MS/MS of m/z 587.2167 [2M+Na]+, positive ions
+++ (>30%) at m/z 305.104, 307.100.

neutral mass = 282.1135
formula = C14H19ClN2O2
instrument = Bruker timsTOF Pro 2
collision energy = 40 eV
ccs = 242.2
